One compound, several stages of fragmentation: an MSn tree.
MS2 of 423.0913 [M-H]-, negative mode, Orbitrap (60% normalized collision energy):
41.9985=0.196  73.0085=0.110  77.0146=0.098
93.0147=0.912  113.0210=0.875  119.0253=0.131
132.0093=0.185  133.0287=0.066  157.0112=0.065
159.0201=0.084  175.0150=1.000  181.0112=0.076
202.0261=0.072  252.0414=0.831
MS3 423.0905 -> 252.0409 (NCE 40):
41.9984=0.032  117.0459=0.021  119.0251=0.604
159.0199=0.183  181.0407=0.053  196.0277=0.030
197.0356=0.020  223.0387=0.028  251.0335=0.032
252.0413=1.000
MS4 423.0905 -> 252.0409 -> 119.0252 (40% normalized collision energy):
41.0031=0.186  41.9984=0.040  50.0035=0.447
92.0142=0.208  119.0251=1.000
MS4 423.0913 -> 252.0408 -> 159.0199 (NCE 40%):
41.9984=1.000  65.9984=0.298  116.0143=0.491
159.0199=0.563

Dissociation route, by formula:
C21H13F2N4O4- -(C8H7F2NO)-> C13H6N3O3- -(C5H3NO)-> C8H3N2O2-
1. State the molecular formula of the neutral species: C21H14F2N4O4
2. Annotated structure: COc1ccc(-c2noc(-c3ccc(NC(=O)c4cc(F)cc(F)c4)cc3O)n2)cn1
